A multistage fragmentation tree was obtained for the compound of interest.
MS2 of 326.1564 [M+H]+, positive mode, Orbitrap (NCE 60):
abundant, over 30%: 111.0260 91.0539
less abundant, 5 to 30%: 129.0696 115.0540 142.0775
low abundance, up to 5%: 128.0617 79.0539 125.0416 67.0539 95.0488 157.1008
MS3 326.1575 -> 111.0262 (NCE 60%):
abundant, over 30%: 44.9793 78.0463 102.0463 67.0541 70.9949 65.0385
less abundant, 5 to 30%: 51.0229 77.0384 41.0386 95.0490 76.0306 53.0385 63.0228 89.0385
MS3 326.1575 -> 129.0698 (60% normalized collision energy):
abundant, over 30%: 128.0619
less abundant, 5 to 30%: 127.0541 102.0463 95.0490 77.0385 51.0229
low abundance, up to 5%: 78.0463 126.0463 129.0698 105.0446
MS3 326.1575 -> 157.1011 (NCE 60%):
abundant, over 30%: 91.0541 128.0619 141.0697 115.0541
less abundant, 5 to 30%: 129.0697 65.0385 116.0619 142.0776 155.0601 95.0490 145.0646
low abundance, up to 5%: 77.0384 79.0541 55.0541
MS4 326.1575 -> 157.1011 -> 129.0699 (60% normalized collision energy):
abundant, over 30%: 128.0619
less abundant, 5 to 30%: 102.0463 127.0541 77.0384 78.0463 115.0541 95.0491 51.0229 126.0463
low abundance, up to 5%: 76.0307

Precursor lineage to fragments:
C20H24NOS+ -(C14H17NO)-> C6H7S+
C20H24NOS+ -(C10H15NOS)-> C10H9+
C20H24NOS+ -(C8H11NOS)-> C12H13+ -(C2H4)-> C10H9+
Formula: C20H23NOS
Smiles: Cc1ccsc1CCC(=O)N1CC2(CC(c3ccccc3)C2)C1
